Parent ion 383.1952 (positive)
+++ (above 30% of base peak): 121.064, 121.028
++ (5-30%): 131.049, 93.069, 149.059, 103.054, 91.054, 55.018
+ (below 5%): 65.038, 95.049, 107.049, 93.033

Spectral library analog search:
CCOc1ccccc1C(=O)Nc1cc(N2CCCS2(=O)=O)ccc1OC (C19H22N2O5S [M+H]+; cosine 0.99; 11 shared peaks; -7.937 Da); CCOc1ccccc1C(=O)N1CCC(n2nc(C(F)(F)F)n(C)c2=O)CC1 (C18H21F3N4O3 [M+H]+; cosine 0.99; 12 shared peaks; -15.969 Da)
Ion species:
[M+H]+
Write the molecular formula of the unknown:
C22H26N2O4
What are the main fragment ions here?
149.059 C9H9O2+; 131.049 C9H7O+; 121.064 C8H9O+; 121.028 C7H5O2+; 93.069 C7H9+
What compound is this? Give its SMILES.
CCOc1ccc(N2CC(CNC(=O)c3ccccc3OCC)CC2=O)cc1
Instrument:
Orbitrap ID-X
CE:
NCE 60
